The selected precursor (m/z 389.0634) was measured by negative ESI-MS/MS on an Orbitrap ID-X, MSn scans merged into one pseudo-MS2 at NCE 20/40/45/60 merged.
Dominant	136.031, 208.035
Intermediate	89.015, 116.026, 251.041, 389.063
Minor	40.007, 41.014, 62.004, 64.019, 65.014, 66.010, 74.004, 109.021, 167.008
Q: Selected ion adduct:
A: [M-H]-
Q: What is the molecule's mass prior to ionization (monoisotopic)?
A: 390.0717
Q: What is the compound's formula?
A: C18H16ClFN4OS
Q: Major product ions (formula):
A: 251.041 C10H8FN4OS-, 208.035 C9H7FN3S-, 109.021 C5H2FN2-, 89.015 C5HN2-
Q: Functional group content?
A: amide; benzene ring; pyridine; thiazole; aryl fluoride; aryl chloride
Q: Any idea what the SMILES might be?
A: Cc1nc(Nc2ccc(F)cn2)sc1C(=O)NCCc1ccc(Cl)cc1
Q: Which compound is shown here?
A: N-[2-(4-chlorophenyl)ethyl]-2-[(5-fluoropyridin-2-yl)amino]-4-methyl-1,3-thiazole-5-carboxamide
